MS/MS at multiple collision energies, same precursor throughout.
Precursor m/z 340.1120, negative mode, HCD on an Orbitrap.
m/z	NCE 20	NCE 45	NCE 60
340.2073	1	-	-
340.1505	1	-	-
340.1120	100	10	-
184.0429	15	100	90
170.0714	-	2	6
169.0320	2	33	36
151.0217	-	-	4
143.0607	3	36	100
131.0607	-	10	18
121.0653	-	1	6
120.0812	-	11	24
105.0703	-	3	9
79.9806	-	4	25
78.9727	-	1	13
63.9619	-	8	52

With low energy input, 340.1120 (C18H18N3O2S-) is the prominent product ion; with high energy input, 143.0607 (C9H7N2-) is.
Adduct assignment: [M-H]-
What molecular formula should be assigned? C18H19N3O2S
Structure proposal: Cc1ccc(C)c(S(=O)(=O)N2CC(c3nc4ccccc4[nH]3)C2)c1
